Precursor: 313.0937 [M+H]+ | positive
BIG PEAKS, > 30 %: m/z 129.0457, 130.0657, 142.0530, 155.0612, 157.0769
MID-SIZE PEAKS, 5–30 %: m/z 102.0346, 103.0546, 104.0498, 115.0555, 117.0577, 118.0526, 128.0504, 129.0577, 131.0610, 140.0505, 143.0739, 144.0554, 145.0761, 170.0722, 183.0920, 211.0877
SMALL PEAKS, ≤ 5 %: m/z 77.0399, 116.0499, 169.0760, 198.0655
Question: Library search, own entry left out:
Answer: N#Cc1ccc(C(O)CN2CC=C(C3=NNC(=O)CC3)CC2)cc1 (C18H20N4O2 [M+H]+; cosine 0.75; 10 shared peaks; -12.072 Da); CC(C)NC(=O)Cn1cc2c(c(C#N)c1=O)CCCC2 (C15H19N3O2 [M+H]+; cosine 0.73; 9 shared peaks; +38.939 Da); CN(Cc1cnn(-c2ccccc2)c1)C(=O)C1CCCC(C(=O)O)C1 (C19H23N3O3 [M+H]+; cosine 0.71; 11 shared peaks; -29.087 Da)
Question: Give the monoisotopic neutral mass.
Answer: 312.0859
Question: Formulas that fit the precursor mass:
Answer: C12H21FO4S2 (-0.3 ppm), C15H12N4O4 (+1.8 ppm), C7H13F5N4O4 (+2.3 ppm), C7H16F4N4O3S (-4.8 ppm), C10H10F2N8O2 (-9.8 ppm); 55 CHNOPSFCl formulas within 10 ppm
Question: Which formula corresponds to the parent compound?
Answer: C15H12N4O4
Question: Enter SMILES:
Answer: N12C(=O)CCC1(C(=O)O)n1nc(C)c(=O)nc1-c1ccccc12
Question: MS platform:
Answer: Bruker timsTOF Pro 2
Question: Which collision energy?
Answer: 60 eV
Question: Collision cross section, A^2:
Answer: 164.1
